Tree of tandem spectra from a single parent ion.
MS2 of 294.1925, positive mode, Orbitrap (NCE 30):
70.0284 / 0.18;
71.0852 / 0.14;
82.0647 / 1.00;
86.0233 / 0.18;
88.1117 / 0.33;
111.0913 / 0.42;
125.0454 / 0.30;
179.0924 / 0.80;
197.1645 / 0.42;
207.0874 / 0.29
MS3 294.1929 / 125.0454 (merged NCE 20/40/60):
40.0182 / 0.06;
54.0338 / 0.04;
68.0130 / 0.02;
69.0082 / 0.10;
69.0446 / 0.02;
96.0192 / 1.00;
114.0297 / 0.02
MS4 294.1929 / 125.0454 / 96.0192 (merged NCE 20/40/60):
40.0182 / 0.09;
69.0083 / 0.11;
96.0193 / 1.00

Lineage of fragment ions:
C14H24N5O2+, minus C10H19NO gives C4H5N4O+, minus CH3N gives C3H2N3O+
1. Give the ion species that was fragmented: [M+H]+
2. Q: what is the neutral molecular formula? C14H23N5O2
3. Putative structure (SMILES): CC(C)C(C)NC(=O)C1CCN(C(=O)c2cn[nH]n2)CC1
